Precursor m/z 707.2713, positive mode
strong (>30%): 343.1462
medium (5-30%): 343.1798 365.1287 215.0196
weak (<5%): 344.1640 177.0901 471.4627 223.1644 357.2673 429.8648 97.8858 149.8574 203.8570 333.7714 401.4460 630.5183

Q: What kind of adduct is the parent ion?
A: [2M+Na]+
Q: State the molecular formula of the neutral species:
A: C19H22N2O2S
Q: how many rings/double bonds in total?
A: 10
Q: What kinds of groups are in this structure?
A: sulfonamide, benzene ring
Q: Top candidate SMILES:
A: CN(C)S(=O)(=O)NCC1CC2c3ccccc3C1c1ccccc12
Q: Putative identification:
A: dimethyl[({tetracyclo[6.6.2.0^{2,7}.0^{9,14}]hexadeca-2,4,6,9,11,13-hexaen-15-yl}methyl)sulfamoyl]amine
Q: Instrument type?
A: Bruker timsTOF Pro 2
Q: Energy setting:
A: 40 eV
Q: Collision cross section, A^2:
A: 247.1
